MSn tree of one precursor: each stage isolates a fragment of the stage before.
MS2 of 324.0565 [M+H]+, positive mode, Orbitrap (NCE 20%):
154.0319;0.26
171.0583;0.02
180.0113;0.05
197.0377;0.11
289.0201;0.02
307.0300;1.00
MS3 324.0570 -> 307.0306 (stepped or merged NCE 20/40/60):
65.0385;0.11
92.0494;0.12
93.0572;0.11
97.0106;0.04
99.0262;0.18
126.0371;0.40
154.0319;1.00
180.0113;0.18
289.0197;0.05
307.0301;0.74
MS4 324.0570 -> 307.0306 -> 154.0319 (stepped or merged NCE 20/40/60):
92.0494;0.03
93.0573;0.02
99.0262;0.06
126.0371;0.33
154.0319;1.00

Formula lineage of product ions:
C14H15ClN3O2S+ -(H3N)-> C14H12ClN2O2S+ -(C7H4ClNO)-> C7H8NOS+
{"formula": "C14H14ClN3O2S", "smiles": "Cc1sc(NC(=O)Nc2ccc(Cl)cc2)c(C(N)=O)c1C", "name": "2-{[(4-chloroanilino)carbonyl]amino}-4,5-dimethylthiophene-3-carboxamide"}
